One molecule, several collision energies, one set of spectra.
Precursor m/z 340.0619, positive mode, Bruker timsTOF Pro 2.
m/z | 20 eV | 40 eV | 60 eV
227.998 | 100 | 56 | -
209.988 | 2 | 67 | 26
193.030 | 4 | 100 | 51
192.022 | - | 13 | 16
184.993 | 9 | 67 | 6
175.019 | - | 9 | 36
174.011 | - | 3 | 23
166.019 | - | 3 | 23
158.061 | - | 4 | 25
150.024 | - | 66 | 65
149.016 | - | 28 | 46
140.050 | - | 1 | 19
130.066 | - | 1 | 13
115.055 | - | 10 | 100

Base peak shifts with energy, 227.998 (C10H8Cl2NO+) first, then 115.055 (C9H7+) at the top of the ramp.
1. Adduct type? [M+H]+
2. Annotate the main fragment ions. 227.998 C10H8Cl2NO+; 209.988 C10H6Cl2N+; 192.022 C10H7ClNO+; 184.993 C9H7Cl2+; 174.011 C10H5ClN+; 158.061 C10H8NO+; 150.024 C9H7Cl+; 149.016 C9H6Cl+
3. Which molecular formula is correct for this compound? C15H15Cl2N3O2
4. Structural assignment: Cc1noc(C)c1NC(=O)N1CCc2c(ccc(Cl)c2Cl)C1
